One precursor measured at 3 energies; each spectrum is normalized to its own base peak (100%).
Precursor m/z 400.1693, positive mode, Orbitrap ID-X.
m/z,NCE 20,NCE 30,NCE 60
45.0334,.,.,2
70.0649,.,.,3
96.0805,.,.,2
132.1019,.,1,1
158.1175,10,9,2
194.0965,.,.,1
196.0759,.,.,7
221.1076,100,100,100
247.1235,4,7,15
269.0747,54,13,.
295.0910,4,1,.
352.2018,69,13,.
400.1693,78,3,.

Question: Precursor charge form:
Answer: [M+H]+
Question: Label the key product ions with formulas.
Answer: 352.2018 C21H26N3O2+; 269.0747 C15H13N2OS+; 247.1235 C17H15N2+; 221.1076 C15H13N2+
Question: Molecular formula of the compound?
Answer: C21H25N3O3S
Question: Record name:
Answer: Quetiapine Sulfoxide
Question: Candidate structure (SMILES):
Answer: c1cccc2c1N=C(N1CCN(CCOCCO)CC1)c1ccccc1[S+]2[O-]
